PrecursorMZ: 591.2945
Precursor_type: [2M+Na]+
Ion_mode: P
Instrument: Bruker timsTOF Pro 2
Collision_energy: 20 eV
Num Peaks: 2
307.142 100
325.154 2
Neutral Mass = 284.1525
Formula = C17H20N2O2
Precursor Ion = C34H40N4NaO4+
Fragments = 307.142 C17H20N2NaO2+
